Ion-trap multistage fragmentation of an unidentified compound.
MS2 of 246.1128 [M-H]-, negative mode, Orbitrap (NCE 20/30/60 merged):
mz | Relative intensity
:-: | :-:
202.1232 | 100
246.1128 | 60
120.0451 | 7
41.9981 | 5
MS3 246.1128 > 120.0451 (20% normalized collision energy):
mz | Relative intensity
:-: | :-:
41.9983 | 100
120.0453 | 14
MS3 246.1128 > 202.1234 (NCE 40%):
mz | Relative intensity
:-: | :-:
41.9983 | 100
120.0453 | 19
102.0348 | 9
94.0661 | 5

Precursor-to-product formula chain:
C14H16NO3- -(C7H10O2)-> C7H6NO-
C14H16NO3- -(CO2)-> C13H16NO-
Q: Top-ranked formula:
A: C14H17NO3
Q: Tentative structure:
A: CC1(C(=O)O)CCCN(C(=O)c2ccccc2)C1
Q: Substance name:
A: 1-benzoyl-3-methylpiperidine-3-carboxylic acid
